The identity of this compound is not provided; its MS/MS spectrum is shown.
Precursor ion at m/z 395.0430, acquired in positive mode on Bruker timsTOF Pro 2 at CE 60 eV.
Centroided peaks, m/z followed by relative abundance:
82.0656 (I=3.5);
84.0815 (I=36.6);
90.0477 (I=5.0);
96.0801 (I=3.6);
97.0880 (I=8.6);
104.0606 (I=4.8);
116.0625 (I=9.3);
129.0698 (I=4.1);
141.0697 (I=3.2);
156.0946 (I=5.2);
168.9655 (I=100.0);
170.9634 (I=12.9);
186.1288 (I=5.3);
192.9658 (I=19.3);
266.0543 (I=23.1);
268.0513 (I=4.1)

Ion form [M+H]+; neutral M computed as 395.0430 - 1.0073 = 394.0357.
The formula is C17H19BrN2O2S (+1.7 ppm, RDBE 9).
Annotated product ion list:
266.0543 C13H17BrN+, loss of C4H3NO2S
192.9658 C9H6Br+, loss of C8H14N2O2S
186.1288 C13H16N+, loss of C4H4BrNO2S
168.9655 C7H6Br+, loss of C10H14N2O2S
156.0946 C12H12+, loss of C5H8BrN2O2S
116.0625 C9H8+, loss of C8H12BrN2O2S
97.0880 C6H11N+, loss of C11H9BrNO2S
90.0477 C7H6+, loss of C10H14BrN2O2S
84.0815 C5H10N+, loss of C12H10BrNO2S; tetrahydropyridinium (piperidine type)
Each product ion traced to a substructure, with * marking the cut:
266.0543 *CN1CCCCC1Cc1cccc(Br)c1
192.9658 *CC(*)Cc1cccc(Br)c1
186.1288 *CN1CCCCC1Cc1cccc(*)c1
168.9655 *Cc1cccc(Br)c1
Here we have 2-({2-[(3-bromophenyl)methyl]piperidin-1-yl}methyl)-1,3-thiazole-4-carboxylic acid, C17H19BrN2O2S, whose SMILES is O=C(O)c1csc(CN2CCCCC2Cc2cccc(Br)c2)n1.
